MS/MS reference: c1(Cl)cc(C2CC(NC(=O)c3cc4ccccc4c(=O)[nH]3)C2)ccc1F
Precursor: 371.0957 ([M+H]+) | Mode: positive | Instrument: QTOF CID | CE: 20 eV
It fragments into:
371.0964 (100), 172.0402 (96), 183.0378 (42), 189.0666 (29), 144.0449 (13), 148.0681 (7), 147.0605 (6), 171.0563 (3)
Collision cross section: 197.3
